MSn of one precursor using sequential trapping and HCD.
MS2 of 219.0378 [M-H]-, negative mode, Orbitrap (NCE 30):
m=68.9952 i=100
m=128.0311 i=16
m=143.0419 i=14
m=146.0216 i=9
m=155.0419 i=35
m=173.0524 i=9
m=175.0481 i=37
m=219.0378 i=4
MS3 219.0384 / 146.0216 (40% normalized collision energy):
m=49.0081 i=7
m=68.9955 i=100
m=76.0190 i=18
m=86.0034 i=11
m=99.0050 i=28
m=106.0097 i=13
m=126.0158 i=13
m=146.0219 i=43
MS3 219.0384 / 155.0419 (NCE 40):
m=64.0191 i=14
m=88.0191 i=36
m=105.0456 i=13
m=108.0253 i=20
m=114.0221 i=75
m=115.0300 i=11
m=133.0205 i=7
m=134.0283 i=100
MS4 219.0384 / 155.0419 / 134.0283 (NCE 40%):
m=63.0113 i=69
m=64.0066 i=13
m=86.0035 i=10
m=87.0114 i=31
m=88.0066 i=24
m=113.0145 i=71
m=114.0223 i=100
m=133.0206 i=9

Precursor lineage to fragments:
C8H6F3N2O2-, minus C2H3NO2 gives C6H3F3N-
C8H6F3N2O2-, minus CHFO2 gives C7H5F2N2-, minus FH2 gives C7H3FN2-
- Which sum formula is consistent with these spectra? C8H7F3N2O2
- Proposed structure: O=C(O)CNc1ccc(C(F)(F)F)cn1
